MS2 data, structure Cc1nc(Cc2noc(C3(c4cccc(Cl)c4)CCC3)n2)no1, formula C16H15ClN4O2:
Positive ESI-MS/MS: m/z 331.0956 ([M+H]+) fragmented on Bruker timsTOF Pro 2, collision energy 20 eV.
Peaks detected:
STRONG [>30%] | 331.096 [C16H16ClN4O2+],165.047 [C10H10Cl+]
MEDIUM [5-30%] | 303.065 [C14H12ClN4O2+],151.032 [C9H8Cl+],208.052,130.078 [C10H10+],137.016 [C8H6Cl+]
WEAK [<5%] | 129.070 [C10H9+],193.042,180.058,177.078,234.044
Collision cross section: 172.4
